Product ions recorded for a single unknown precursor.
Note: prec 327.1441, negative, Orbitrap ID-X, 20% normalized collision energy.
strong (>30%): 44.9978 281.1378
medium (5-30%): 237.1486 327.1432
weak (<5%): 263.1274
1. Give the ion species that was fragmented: [M+HCOO]-
2. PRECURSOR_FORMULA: C16H23O7-
3. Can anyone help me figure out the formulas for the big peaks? 281.1378 C15H21O5-, 237.1486 C14H21O3-, 44.9978 CHO2-
4. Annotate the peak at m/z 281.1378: C15H21O5-
5. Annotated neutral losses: CH2O2 (formic acid from the adduct) to 281.1378
6. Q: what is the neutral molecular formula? C15H22O5
7. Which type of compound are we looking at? Lipids and lipid-like molecules > Prenol lipids > Terpene lactones
8. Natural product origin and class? Terpenoids / Sesquiterpenoids
9. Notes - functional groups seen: lactone; alcohol
10. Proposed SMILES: CC1(CO)CC2C(O)C3=C(CC(C)(O)C2C1)C(=O)OC3
11. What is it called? Lactarorufin B
12. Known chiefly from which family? Russulaceae
